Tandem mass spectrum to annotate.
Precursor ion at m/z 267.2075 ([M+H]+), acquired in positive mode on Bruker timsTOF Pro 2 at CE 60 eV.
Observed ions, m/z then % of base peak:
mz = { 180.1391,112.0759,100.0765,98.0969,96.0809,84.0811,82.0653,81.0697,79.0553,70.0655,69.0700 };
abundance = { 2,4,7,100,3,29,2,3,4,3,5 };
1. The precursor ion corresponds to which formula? C15H27N2O2+
2. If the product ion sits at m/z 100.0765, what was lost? C10H17NO
3. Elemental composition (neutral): C15H26N2O2
4. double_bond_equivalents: 4
5. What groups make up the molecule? amide; lactam; piperidine
6. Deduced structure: CC(C)C(=O)N1CCC(CN2CCCCC2=O)CC1
